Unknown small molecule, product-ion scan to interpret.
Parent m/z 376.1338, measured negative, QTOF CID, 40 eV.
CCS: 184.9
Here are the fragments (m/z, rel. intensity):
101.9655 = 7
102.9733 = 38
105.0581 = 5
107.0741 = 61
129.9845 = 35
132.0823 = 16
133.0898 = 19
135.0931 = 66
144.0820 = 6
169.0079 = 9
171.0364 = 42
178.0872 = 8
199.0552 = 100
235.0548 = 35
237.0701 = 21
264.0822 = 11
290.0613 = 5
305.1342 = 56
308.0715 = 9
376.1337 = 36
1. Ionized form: [M-H]-
2. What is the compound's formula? C18H23N3O4S
3. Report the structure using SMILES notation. CN(c1cccc(CCC(=O)O)c1)S(=O)(=O)c1cnn(C2CCCC2)c1
